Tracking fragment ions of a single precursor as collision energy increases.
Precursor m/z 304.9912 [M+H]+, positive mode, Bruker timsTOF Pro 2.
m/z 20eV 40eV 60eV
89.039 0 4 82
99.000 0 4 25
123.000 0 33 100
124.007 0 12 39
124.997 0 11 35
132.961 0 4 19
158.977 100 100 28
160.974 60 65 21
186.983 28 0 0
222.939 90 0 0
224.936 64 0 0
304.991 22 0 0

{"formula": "C11H10Cl2N2O2S", "smiles": "Cc1ccn(S(=O)(=O)c2cc(Cl)c(Cl)cc2C)n1"}
